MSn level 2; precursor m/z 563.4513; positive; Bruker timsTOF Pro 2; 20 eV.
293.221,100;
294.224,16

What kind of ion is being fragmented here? [2M+Na]+
Determine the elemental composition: C15H30N2O2
Q: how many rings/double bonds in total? 2
